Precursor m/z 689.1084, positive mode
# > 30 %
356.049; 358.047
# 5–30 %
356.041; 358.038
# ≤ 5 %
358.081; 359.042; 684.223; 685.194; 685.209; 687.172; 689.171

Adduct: [2M+Na]+
Neutral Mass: 333.0579
Formula: C14H14ClF2NO4
Instrument: Bruker timsTOF Pro 2
Collision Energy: 20 eV
Ccs: 241.8
